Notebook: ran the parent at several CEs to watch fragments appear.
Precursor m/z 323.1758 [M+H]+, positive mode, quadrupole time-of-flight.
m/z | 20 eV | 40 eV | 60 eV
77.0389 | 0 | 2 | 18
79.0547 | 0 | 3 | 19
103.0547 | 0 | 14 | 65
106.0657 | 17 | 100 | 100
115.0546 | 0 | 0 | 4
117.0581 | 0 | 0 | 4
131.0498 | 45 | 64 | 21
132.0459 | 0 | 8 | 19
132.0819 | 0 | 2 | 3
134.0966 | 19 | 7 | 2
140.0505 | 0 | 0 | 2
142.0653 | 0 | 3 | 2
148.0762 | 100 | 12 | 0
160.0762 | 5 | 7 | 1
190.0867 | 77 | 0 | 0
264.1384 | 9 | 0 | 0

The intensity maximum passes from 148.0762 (C9H10NO+) at low energy to 106.0657 (C7H8N+) at high energy.
1. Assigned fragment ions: 190.0867 C11H12NO2+; 148.0762 C9H10NO+; 134.0966 C9H12N+; 132.0459 C8H6NO+; 131.0498 C9H7O+; 106.0657 C7H8N+; 103.0547 C8H7+; 79.0547 C6H7+
2. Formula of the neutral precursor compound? C20H22N2O2
3. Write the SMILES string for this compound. CC(=O)NC(CC(=O)N1CCCc2ccccc21)c1ccccc1
4. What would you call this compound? N-[3-oxo-1-phenyl-3-(1,2,3,4-tetrahydroquinolin-1-yl)propyl]acetamide
